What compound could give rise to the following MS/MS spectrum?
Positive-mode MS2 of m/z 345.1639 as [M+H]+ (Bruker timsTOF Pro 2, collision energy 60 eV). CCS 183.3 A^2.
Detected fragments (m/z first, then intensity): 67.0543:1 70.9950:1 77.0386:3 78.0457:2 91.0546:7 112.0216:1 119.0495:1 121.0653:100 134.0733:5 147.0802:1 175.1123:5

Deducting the [M+H]+ adduct from the precursor gives 345.1639 - 1.0073 = 344.1566 Da.
A 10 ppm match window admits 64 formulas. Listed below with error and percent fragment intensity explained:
C12H24N8S2 +0.3 ppm, 100%
C16H25FN2O3S -1.1 ppm, 100%
C19H24N2O2S +2.3 ppm, 100%
C14H25ClN6S +4.7 ppm, 100%
C16H22F2N2O4 +5.4 ppm, 100%
In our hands C19H24N2O2S and C12H24N8S2 covered the product ions equally; we went with C19H24N2O2S (+2.3 ppm, RDBE 9).
My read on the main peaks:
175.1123 C12H15O+, loss of C7H10N2OS
134.0733 C9H10O+, loss of C10H15N2OS
121.0653 C8H9O+, loss of C11H16N2OS
91.0546 C7H7+, loss of C12H18N2O2S
77.0386 C6H5+, loss of C13H20N2O2S; phenyl
Fragment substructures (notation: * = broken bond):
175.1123 *C1(c2ccc(OC)cc2)CCCC1
77.0386 *c1ccc(*)cc1
Conclusion: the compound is COc1ccc(C2(C(=O)N(C)Cc3csc(C)n3)CCCC2)cc1, formula C19H24N2O2S.
